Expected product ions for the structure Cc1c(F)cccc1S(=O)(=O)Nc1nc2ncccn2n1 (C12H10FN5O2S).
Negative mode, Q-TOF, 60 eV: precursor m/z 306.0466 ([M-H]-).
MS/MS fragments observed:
- >30%: 109.046 [C7H6F-]	89.040 [C7H5-]
- 5-30%: 92.026	127.002 [C6H4FS-]	134.047 [C5H4N5-]	105.034	119.037 [C5H3N4-]	125.039
- <5%: 154.997 [C7H4FOS-]	213.014	149.052	125.044
